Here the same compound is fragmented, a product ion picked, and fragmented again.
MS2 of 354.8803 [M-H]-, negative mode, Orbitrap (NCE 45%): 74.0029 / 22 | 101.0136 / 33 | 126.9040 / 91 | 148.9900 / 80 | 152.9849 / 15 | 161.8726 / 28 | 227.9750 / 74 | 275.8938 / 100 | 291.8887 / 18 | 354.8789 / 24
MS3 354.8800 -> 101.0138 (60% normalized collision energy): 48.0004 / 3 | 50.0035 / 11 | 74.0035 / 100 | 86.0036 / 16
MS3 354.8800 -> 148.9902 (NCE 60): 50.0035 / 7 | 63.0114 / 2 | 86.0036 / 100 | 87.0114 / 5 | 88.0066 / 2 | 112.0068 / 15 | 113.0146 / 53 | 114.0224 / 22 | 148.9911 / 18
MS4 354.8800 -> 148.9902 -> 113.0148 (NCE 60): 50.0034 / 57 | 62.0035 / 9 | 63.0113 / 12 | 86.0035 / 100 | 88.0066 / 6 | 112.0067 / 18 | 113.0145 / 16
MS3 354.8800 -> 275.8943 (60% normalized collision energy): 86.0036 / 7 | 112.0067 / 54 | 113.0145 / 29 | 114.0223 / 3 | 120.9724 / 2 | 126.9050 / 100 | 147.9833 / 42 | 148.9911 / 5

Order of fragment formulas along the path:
C8H5ClIN2O2S- -(CH3IO2S)-> C7H2ClN2- -(ClH)-> C7HN2-
C8H5ClIN2O2S- -(CH3O2S)-> C7H2ClIN2-
- State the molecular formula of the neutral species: C8H6ClIN2O2S
- Candidate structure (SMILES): CS(=O)(=O)c1nc2cc(I)c(Cl)cc2[nH]1
